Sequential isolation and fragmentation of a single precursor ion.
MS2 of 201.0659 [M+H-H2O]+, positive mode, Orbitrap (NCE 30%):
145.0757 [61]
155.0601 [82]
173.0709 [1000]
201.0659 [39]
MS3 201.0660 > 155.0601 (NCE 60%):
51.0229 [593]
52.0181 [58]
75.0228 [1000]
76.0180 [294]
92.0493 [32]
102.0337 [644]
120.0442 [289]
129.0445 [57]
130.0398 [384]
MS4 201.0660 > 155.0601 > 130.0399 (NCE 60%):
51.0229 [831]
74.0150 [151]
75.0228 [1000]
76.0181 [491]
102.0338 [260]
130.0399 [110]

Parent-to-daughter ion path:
C11H9N2O2+ -(CH2O2)-> C10H7N2+
1. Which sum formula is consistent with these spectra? C11H10N2O3
2. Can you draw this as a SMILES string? O=C(O)CCc1nc2ccccc2[nH]c1=O
